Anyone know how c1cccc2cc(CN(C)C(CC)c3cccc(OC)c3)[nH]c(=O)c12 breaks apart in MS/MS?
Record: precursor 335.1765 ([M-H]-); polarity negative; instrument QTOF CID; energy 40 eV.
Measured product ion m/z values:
115.043 (rel. int. 2) <C8H5N->, 157.053 (rel. int. 11) <C10H7NO->, 158.061 (rel. int. 100) <C10H8NO->
